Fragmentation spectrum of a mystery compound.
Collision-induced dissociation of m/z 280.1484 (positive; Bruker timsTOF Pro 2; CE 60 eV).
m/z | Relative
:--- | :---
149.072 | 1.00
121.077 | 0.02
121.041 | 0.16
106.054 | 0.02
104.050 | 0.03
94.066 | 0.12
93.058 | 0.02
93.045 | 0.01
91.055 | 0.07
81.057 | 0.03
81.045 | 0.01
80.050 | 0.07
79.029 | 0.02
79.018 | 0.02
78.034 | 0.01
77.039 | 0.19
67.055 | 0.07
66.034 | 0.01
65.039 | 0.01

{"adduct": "[M+H]+", "precursor_ion": "C14H22N3OS+", "fragments": "149.072 C8H9N2O+; 121.041 C6H5N2O+; 80.050 C5H6N+", "formula": "C14H21N3OS", "groups": "amide; thioether; pyrazole", "smiles": "CC1CN(C(=O)c2[nH]nc3c2CCCC3)CC(C)S1"}
